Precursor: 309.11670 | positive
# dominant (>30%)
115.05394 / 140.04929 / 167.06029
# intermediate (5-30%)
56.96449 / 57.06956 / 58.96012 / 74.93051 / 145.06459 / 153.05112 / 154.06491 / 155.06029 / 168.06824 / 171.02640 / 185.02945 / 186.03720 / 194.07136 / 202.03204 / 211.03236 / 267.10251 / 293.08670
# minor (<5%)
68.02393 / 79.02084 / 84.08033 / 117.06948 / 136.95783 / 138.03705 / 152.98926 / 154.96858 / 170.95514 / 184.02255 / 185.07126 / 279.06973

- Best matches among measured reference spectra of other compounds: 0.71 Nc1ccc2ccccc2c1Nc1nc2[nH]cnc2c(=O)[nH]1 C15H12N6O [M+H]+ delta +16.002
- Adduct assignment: [M+H]+
- Monoisotopic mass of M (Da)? 308.1096
- Which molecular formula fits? C17H16N4S
- Peak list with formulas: 293.08670 C16H13N4S+, 279.06973 C15H11N4S+, 57.06956 C4H9+
- Which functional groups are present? benzene ring
- Can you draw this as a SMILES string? CC(C)(C)c1nnc2sc(-c3cccc4ccccc34)nn12
- Which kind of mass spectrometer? Orbitrap ID-X
- Which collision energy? NCE 60%
